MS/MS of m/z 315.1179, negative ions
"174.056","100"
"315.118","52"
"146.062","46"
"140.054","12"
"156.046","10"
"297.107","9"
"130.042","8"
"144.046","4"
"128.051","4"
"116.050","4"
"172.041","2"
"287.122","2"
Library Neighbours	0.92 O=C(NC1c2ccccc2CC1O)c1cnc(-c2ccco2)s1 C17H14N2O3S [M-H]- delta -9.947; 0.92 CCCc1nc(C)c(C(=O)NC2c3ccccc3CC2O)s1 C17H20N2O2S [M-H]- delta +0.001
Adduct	[M-H]-
Formula	C17H20N2O2S
Precursor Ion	C17H19N2O2S-
Fragments	174.056 C10H8NO2-; 146.062 C9H8NO-; 140.054 C7H10NS-
Smiles	c1nc(CC(C)C)sc1C(=O)NC1c2ccccc2CC1O
Name	N-[(1R,2S)-2-hydroxy-2,3-dihydro-1H-inden-1-yl]-2-(2-methylpropyl)-1,3-thiazole-5-carboxamide
Instrument	Bruker timsTOF Pro 2
Collision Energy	20/40/60 eV combined
Ccs	182.5
